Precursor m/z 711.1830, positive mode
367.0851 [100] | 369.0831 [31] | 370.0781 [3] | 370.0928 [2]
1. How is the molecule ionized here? [2M+Na]+
2. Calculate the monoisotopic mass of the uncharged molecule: 344.0961
3. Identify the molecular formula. C15H21ClN2O3S
4. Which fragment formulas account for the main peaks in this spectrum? 367.0851 C15H21ClN2NaO3S+
5. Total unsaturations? 6
6. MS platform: Bruker timsTOF Pro 2
7. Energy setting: 20 eV
8. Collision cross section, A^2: 270.9
